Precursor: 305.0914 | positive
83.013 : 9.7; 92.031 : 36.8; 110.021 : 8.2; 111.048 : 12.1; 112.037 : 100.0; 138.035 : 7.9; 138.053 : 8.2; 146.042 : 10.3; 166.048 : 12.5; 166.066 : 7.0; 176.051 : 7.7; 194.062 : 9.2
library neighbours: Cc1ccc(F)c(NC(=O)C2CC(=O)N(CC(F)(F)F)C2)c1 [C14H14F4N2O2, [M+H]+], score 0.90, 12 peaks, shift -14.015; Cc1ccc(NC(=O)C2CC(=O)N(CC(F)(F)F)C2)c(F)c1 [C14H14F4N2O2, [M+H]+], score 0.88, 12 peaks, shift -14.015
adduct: [M+H]+
neutral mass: 304.0835
formula: C13H12F4N2O2
groups: amide, lactam, benzene ring, trifluoromethyl, aryl fluoride
smiles: O=C(Nc1ccccc1F)C1CC(=O)N(CC(F)(F)F)C1
name: N-(2-fluorophenyl)-5-oxo-1-(2,2,2-trifluoroethyl)pyrrolidine-3-carboxamide
instrument: Bruker timsTOF Pro 2
collision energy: 40 eV
ccs: 165.4
